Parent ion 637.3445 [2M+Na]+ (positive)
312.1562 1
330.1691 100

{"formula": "C17H25NO4", "instrument": "Bruker timsTOF Pro 2", "collision_energy": "60 eV", "ccs": "244.0"}
